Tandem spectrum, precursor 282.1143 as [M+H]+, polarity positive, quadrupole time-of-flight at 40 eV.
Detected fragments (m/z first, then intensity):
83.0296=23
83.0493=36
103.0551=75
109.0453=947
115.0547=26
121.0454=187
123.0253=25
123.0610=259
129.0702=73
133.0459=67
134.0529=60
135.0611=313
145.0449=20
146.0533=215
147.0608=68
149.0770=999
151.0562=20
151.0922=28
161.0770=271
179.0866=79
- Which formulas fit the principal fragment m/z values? 179.0866 C11H12FO+, 161.0770 C11H10F+, 149.0770 C10H10F+, 146.0533 C10H7F+, 135.0611 C9H8F+, 123.0610 C8H8F+, 121.0454 C8H6F+, 109.0453 C7H6F+
- Composition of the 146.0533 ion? C10H7F+
- Diagnostic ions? 109.0453 = fluorobenzyl
- Elemental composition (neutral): C14H16FNO4
- Rings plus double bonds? 7
- Substructures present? carboxylic acid; amide; benzene ring; aryl fluoride
- Identify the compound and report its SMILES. O=C(O)CNC(=O)C1(c2cccc(F)c2)CCOCC1
